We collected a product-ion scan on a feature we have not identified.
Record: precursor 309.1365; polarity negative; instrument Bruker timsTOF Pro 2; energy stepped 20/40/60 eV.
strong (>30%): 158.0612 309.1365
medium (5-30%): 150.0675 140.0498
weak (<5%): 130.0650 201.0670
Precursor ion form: [M-H]-
Based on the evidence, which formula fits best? C17H18N4O2
Structure, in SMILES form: Cc1c(C(=O)NCC(C)c2ncc[nH]2)c(O)nc2ccccc12
